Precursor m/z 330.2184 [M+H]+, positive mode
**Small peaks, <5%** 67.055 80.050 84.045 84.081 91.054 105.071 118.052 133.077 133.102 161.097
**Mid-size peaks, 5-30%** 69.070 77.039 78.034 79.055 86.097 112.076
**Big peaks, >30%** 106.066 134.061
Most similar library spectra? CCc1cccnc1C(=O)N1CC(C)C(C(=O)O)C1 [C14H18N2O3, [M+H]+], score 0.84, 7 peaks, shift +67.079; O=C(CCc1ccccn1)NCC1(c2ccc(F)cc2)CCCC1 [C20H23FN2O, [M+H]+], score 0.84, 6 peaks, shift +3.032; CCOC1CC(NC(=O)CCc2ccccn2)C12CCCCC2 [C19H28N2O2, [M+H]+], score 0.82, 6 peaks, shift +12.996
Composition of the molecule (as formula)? C19H27N3O2
Main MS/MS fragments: 134.061 C8H8NO+, 112.076 C6H10NO+, 106.066 C7H8N+, 86.097 C5H12N+, 79.055 C6H7+, 78.034 C5H4N+, 77.039 C6H5+, 69.070 C5H9+
Rings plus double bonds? 8
Connectivity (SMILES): CC(C(=O)NC1CCC(C(=O)N2CCCCC2)C1)c1cccnc1
Instrument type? Bruker timsTOF Pro 2
Which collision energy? 60 eV
Collision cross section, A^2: 186.5
